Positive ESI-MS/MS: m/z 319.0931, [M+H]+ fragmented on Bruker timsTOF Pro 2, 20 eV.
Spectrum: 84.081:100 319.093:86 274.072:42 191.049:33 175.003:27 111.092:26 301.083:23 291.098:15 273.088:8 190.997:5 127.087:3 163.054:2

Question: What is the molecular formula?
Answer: C13H16F2N2O3S
Question: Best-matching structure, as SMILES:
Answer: Cc1cc(F)c(S(=O)(=O)NC2CCCCNC2=O)cc1F
Question: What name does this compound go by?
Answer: 2,5-difluoro-4-methyl-N-(2-oxoazepan-3-yl)benzene-1-sulfonamide
